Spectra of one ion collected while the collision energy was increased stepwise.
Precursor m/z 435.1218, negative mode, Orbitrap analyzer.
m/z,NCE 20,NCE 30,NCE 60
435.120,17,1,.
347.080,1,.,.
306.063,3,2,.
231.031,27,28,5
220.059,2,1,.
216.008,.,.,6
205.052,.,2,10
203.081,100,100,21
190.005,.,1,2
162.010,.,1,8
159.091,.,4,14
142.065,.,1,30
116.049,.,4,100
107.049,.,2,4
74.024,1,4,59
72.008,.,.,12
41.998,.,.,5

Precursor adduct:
[M-H]-
From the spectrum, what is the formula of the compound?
C23H21ClN4O3
Annotation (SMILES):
Cc1[nH]nc(-c2ccc(Cl)cc2)c1CC(=O)NC(Cc1c[nH]c2ccccc12)C(=O)O
